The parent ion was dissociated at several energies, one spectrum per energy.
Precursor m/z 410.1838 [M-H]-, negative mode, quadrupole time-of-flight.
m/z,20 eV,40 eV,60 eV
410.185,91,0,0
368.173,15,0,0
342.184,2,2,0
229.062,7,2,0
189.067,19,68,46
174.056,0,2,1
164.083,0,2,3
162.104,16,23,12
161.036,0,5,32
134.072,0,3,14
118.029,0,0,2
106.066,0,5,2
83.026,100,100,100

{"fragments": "368.173 C19H22N5O3-; 189.067 C10H9N2O2-; 162.104 C9H12N3-; 161.036 C8H5N2O2-; 134.072 C7H8N3-; 83.026 C3H3N2O-", "formula": "C21H25N5O4", "smiles": "CCn1c(=O)c2ccccc2n(CC(=O)NC2(c3noc(C)n3)CCCCC2)c1=O"}
